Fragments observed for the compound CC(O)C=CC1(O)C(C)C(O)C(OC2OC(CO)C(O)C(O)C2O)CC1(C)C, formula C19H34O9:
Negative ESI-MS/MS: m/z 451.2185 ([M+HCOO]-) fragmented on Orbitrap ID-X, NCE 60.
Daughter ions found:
44.998 : 100 CHO2-
55.019 : 4 C3H3O-
57.034 : 2 C3H5O-
59.013 : 22 C2H3O2-
71.013 : 12 C3H3O2-
73.029 : 5 C3H5O2-
83.013 : 4 C4H3O2-
85.029 : 9 C4H5O2-
101.024 : 9 C4H5O3-
113.024 : 3 C5H5O3-
141.092 : 2 C8H13O2-
